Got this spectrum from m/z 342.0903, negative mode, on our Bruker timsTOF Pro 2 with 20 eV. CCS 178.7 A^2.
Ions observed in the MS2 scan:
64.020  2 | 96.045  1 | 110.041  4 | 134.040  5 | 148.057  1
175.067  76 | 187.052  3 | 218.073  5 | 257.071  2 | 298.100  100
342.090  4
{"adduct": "[M-H]-", "neutral_mass": "343.0968", "precursor_ion": "C17H13FN3O4-", "fragments": "298.100 C16H13FN3O2-, 218.073 C11H9FN3O-, 175.067 C10H8FN2-", "neutral_losses": "CO2 (carbon dioxide) to 298.100", "formula": "C17H14FN3O4", "smiles": "Cc1c(C(=O)NCc2ccc(C(=O)O)o2)cnn1-c1ccc(F)cc1"}
